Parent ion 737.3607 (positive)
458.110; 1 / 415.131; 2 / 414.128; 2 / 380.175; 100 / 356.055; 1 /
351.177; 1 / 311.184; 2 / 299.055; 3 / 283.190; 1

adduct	[2M+Na]+
neutral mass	357.1853
formula	C20H24FN3O2
instrument	Bruker timsTOF Pro 2
collision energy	60 eV
ccs	252.1
